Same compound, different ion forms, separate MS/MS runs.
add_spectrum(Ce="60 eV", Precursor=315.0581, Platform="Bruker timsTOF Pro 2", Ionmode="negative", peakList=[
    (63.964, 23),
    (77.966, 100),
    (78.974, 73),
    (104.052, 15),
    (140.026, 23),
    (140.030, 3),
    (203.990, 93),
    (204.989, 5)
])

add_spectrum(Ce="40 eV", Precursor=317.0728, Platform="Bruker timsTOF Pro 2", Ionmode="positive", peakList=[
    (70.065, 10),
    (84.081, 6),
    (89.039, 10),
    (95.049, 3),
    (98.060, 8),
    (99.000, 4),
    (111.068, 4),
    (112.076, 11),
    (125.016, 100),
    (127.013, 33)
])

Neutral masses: 316.0654 from 315.0581 as [M-H]-, 316.0655 from 317.0728 as [M+H]+.
Question: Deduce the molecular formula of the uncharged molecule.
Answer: C13H17ClN2O3S
Question: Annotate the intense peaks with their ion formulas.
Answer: from the [M+H]+ precursor, 125.016 C7H6Cl+, 112.076 C6H10NO+, 98.060 C5H8NO+, 89.039 C7H5+, 70.065 C4H8N+
Question: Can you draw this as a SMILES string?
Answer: Cc1c(Cl)cccc1S(=O)(=O)NCC1(C)CCC(=O)N1
